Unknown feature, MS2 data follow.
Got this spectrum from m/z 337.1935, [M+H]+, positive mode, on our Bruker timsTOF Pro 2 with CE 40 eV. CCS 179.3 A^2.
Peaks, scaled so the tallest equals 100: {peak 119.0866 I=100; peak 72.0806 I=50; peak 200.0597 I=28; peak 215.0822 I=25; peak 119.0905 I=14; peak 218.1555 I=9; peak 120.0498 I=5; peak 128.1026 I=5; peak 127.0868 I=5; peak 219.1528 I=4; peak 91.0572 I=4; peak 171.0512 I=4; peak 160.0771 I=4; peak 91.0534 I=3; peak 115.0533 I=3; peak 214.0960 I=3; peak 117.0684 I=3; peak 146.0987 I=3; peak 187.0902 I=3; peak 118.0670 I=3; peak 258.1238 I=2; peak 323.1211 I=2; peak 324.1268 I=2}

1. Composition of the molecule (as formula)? C18H28N2O2S
2. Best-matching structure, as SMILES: C1CS(=O)CCN1C(C)(C)CNC(=O)Cc1cc(C)ccc1C
